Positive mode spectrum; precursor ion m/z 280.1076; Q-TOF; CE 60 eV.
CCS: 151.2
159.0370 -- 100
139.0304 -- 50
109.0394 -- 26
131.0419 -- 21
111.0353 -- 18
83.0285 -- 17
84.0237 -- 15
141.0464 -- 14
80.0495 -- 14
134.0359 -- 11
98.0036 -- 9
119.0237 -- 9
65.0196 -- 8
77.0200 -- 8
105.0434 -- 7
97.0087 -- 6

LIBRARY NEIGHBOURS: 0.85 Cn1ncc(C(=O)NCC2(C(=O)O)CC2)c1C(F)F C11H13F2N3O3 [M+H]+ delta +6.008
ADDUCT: [M+H]+
FORMULA: C11H13F4N3O
RDBE: 5
NAME: N-cyclopropyl-N-(2,2-difluoroethyl)-5-(difluoromethyl)-1-methyl-1H-pyrazole-4-carboxamide
SMILES: FC(F)c1c(C(=O)N(CC(F)F)C2CC2)cnn1C
